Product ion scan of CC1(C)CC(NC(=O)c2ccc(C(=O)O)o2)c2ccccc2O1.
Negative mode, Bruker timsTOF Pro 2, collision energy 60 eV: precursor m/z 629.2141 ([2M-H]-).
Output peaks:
| m/z | rel. int. |
|---|---|
| 109.018 | 600 |
| 110.025 | 692 |
| 118.032 | 65 |
| 120.046 | 47 |
| 143.053 | 49 |
| 172.038 | 106 |
| 173.051 | 54 |
| 174.092 | 60 |
| 186.056 | 200 |
| 214.051 | 999 |
| 270.115 | 963 |
CCS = 253.1
